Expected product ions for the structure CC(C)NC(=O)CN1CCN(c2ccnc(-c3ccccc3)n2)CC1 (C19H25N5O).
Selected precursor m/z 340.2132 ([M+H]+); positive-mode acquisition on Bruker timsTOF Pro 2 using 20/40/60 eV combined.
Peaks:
(340.2153, 100), (198.1036, 45), (224.1188, 24), (253.1459, 10), (155.0613, 8), (184.0879, 7), (156.0687, 5), (171.0910, 5), (172.0890, 3), (157.0764, 3), (104.0507, 3)
CCS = 192.9
